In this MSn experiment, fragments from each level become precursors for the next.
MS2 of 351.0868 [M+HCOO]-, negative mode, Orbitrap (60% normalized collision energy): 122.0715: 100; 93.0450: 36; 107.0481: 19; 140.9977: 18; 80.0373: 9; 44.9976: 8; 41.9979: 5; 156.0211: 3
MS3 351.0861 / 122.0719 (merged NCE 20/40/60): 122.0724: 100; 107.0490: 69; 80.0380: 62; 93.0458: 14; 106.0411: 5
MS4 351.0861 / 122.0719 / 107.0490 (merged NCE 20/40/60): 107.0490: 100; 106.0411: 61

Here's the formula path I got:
C15H16ClN4O4-, minus C9H8ClNO4 gives C6H8N3-, minus CH3 gives C5H5N3-
1. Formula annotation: C14H15ClN4O2
2. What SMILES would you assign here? COc1ccc(Cl)cc1NC(=O)N1CCc2nc[nH]c2C1
3. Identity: N-(5-CHLORO-2-METHOXYPHENYL)-1H,4H,5H,6H,7H-IMIDAZO[4,5-C]PYRIDINE-5-CARBOXAMIDE
